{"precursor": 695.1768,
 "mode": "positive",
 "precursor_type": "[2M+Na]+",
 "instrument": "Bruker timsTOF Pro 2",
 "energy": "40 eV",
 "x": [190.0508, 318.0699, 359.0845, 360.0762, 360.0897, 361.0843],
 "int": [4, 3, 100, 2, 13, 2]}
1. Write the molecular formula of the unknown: C16H17FN2O3S
2. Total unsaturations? 9
3. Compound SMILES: Cc1ccc(C)c(S(=O)(=O)N(C)c2c(F)cccc2C(N)=O)c1
